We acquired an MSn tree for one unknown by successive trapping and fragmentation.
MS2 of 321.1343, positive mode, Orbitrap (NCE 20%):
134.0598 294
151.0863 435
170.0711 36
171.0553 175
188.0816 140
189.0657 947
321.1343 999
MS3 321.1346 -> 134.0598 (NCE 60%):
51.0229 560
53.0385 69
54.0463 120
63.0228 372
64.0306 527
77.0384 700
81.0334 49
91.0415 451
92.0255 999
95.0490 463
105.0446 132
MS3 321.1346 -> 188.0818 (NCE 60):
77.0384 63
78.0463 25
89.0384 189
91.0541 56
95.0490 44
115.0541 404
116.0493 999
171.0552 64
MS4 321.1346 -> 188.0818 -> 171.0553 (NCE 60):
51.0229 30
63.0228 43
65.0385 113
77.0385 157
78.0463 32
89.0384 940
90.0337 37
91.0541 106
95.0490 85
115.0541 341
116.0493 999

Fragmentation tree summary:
C18H17N4O2+ -(C10H9N3O)-> C8H8NO+
C18H17N4O2+ -(C8H7NO)-> C10H10N3O+ -(H3N)-> C10H7N2O+
ADDUCT	[M+H]+
FORMULA	C18H16N4O2
SMILES	COc1ccc(C=NNC(=O)c2cc(-c3ccccc3)n[nH]2)cc1
